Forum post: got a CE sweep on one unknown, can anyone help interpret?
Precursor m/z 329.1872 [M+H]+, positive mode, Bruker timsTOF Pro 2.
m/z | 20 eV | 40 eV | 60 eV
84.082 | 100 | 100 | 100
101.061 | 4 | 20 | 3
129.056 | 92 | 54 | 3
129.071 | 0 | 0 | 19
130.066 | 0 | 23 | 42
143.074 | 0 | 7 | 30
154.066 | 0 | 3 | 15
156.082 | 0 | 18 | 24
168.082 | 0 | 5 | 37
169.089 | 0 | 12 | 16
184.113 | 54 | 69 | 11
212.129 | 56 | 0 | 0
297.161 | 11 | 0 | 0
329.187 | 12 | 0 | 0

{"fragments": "297.161 C18H21N2O2+; 212.129 C11H18NO3+; 184.113 C13H14N+; 169.089 C12H11N+; 168.082 C12H10N+; 156.082 C11H10N+; 154.066 C11H8N+; 143.074 C10H9N+", "formula": "C19H24N2O3", "smiles": "COC(=O)CC(C)C(=O)N1CCCCC1c1cc2ccccc2[nH]1"}
